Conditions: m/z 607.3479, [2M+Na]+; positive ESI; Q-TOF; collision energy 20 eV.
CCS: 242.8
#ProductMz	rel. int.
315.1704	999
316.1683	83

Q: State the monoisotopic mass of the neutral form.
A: 292.1787
Q: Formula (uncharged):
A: C16H24N2O3
